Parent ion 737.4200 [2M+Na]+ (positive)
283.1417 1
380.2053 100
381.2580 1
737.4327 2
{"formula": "C19H27N5O2", "name": "N-benzyl-2-{3-hydroxy-3-[(4-methyl-4H-1,2,4-triazol-3-yl)methyl]piperidin-1-yl}-N-methylacetamide", "smiles": "CN(Cc1ccccc1)C(=O)CN1CCCC(O)(Cc2nncn2C)C1", "instrument": "Bruker timsTOF Pro 2", "collision_energy": "20 eV", "ccs": "267.0"}
